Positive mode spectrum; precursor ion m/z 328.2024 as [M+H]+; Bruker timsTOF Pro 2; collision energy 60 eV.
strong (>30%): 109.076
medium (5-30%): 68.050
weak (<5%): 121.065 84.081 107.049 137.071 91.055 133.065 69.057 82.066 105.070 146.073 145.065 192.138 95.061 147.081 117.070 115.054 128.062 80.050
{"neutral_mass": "327.1947", "formula": "C19H25N3O2", "diagnostic_ions": "91.055 = benzyl/tropylium, 84.081 = tetrahydropyridinium (piperidine type)", "smiles": "COc1cccc(C2CCN(C(=O)Cc3c(C)n[nH]c3C)CC2)c1"}
